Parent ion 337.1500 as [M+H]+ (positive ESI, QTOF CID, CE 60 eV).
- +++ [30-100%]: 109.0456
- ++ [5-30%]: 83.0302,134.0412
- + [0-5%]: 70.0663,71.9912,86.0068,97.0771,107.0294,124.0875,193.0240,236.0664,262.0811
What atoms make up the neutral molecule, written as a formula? C16H21FN4OS
Which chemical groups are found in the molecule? methoxy; tertiary amine; aniline nitrogen; benzene ring; piperazine; aryl fluoride
SMILES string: C1CN(CCOC)CCN1c1nnc(Cc2ccc(F)cc2)s1
